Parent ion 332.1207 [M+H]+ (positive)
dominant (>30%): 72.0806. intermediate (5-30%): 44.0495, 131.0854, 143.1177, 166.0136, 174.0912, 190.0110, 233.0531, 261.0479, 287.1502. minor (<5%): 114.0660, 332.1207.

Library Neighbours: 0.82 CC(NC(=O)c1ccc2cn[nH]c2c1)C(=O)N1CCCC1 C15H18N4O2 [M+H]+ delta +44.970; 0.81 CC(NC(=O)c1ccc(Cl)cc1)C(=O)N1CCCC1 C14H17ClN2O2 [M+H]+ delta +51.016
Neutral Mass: 331.1144
Formula: C14H16F3N3O3
Precursor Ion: C14H17F3N3O3+
Rdbe: 7
Smiles: CC(NC(=O)c1c[nH]c(=O)c(C(F)(F)F)c1)C(=O)N1CCCC1
Name: 6-oxo-N-[(2S)-1-oxo-1-(pyrrolidin-1-yl)propan-2-yl]-5-(trifluoromethyl)-1,6-dihydropyridine-3-carboxamide
Instrument: Orbitrap ID-X, MSn scans merged into one pseudo-MS2
Collision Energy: stepped or merged NCE 15/20/40/60
